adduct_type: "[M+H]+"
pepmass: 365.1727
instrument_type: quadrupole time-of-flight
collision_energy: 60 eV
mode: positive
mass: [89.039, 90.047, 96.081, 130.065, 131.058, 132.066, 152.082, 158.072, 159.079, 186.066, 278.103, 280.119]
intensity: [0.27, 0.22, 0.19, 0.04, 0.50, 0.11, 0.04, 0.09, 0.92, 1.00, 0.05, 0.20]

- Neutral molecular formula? C19H20N6O2
- Tentative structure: n1nc(C23CCC2CCN3C(=O)Cc2ccc(-n3cnnc3)cc2)oc1C
